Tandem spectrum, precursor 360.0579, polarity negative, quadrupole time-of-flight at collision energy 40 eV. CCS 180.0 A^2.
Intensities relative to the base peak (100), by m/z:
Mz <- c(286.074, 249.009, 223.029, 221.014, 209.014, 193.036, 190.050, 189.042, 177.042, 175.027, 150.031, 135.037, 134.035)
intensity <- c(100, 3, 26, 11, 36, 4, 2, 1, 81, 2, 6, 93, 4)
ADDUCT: [M-H]-
NEUTRAL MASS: 361.0645
PRECURSOR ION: C15H11FN5O3S-
FRAGMENTS: 223.029 C8H7N4O2S-, 209.014 C7H5N4O2S-, 177.042 C7H5N4O2-
FORMULA: C15H12FN5O3S
RDBE: 12
GROUPS: amide; phenol; thioether; benzene ring; pyrimidine; aryl fluoride
SMILES: Cc1nc2c(=O)[nH]c(SCC(=O)Nc3ccc(F)cc3)nc2nc1O
